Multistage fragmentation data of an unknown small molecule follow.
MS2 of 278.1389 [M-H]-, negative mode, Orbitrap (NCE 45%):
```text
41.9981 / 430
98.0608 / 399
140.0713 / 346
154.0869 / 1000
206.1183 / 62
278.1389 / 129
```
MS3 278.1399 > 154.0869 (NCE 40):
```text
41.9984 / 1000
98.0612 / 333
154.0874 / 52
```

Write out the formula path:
C15H20NO4- -(C7H8O2)-> C8H12NO2-
FORMULA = C15H21NO4
SMILES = C1=CCC(C(=O)O)C(NC(=O)C2CCC3CC2CO3)C1
